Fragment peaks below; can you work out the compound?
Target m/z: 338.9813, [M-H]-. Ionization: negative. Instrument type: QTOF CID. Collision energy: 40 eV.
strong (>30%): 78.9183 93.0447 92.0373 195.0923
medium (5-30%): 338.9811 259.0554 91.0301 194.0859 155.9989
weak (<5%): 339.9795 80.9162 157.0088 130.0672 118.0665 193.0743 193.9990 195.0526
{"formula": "C13H13BrN2O2S", "smiles": "Cc1cc(Br)c(S(=O)(=O)Nc2cccnc2)cc1C"}
